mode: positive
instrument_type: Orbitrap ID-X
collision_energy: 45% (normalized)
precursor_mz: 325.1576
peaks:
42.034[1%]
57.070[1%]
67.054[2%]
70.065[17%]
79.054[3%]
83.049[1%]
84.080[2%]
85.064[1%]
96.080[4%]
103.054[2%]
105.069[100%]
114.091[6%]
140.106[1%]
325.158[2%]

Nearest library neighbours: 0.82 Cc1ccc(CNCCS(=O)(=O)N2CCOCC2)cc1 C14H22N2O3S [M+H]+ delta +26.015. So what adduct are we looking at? [M+H]+. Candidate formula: C16H24N2O3S. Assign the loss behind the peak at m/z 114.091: C10H13NO2S. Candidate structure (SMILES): O=S(=O)(CCc1ccccc1)NC1CN(C2CCOCC2)C1.
